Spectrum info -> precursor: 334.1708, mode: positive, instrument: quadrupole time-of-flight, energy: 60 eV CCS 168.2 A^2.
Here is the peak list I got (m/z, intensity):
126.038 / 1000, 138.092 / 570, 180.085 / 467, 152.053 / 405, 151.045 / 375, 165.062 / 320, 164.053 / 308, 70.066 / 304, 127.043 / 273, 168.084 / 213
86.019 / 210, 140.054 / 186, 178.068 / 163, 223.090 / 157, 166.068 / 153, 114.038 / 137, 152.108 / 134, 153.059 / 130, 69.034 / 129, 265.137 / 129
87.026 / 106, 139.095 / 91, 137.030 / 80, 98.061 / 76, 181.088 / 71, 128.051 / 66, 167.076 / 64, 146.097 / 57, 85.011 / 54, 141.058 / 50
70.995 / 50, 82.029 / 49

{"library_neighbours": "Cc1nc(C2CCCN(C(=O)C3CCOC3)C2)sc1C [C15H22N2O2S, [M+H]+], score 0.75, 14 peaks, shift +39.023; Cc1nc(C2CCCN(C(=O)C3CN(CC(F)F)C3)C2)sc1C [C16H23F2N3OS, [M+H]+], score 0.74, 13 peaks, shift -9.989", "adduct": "[M+H]+", "neutral_mass": "333.1623", "formula": "C16H23N5OS", "fragments": "180.085 C10H14NS+; 165.062 C9H11NS+; 164.053 C9H10NS+; 152.053 C8H10NS+; 151.045 C8H9NS+; 138.092 C8H12NO+; 126.038 C6H8NS+; 70.066 C4H8N+", "groups": "amide, piperidine, thiazole", "name": "1-[3-(4,5-dimethyl-1,3-thiazol-2-yl)piperidin-1-yl]-4-(1H-1,2,4-triazol-1-yl)butan-1-one", "smiles": "Cc1nc(C2CCCN(C(=O)CCCn3cncn3)C2)sc1C"}
